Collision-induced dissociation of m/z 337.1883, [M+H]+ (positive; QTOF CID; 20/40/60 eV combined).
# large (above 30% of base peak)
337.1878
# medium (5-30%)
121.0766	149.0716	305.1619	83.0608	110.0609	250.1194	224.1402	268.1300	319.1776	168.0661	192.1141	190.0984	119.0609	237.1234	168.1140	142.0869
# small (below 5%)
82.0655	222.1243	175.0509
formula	C16H24N4O4
smiles	COCCN1C(=O)CC(C(=O)NC2(CO)CC2)C1c1nccn1C
